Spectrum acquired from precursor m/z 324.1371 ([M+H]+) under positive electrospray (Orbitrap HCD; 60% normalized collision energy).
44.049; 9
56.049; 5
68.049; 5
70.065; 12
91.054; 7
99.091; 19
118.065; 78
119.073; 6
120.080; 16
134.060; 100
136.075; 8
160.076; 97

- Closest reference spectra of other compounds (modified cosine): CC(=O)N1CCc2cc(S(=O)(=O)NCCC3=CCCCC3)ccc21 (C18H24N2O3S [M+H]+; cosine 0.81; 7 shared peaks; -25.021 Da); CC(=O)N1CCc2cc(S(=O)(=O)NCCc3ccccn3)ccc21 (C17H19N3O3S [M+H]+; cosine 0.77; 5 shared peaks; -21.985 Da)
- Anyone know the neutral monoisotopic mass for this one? 323.1304
- What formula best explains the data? C15H21N3O3S
- Structure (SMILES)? CC(=O)N1CCc2cc(S(=O)(=O)N3CCCNCC3)ccc21
